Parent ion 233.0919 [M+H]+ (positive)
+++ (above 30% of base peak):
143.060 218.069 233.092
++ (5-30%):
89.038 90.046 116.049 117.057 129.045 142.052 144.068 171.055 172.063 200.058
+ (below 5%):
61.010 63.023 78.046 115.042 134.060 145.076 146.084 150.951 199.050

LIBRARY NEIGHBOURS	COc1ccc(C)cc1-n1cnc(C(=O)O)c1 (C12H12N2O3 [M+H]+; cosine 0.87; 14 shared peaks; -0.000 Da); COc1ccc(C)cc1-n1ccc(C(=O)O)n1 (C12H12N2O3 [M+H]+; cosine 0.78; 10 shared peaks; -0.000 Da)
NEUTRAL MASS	232.0848
CANDIDATE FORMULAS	C10H14F2N2S (+0.2 ppm), C12H12N2O3 (-0.7 ppm), C7H13ClN6O (+3.0 ppm), C6H13N6O2P (+3.7 ppm), C7H15F3N2OS (-4.7 ppm); 8 CHNOPSFCl formulas within 5 ppm
FORMULA	C12H12N2O3
PRECURSOR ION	C12H13N2O3+
GROUPS	carboxylic acid; lactam; aniline nitrogen; benzene ring; pyrrolidine
SMILES	O=C1Nc2cc(C(=O)O)ccc2N2CCCC12
INSTRUMENT	Orbitrap ID-X, MSn scans merged into one pseudo-MS2
COLLISION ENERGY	NCE 20/40/45/60 merged
